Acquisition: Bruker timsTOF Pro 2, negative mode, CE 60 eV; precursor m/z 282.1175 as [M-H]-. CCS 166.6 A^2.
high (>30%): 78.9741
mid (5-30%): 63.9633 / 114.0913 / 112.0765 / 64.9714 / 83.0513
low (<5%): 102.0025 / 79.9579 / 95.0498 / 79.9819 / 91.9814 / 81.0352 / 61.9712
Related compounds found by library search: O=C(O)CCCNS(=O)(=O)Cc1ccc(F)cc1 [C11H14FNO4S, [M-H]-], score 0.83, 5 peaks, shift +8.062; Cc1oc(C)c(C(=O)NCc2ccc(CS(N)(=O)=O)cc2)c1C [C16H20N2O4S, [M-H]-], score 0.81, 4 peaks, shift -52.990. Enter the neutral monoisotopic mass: 283.1242. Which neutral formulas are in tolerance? C7H21N7OS2 (-0.4 ppm), C14H21NO3S (+2.0 ppm), C10H21NO8 (-6.9 ppm), C11H25NO3S2 (-9.9 ppm); 19 CHNOPSFCl formulas within 10 ppm. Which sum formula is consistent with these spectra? C14H21NO3S. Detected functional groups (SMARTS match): alcohol; sulfonamide; benzene ring. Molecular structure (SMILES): Cc1ccccc1CS(=O)(=O)NCC1CCCC1O.
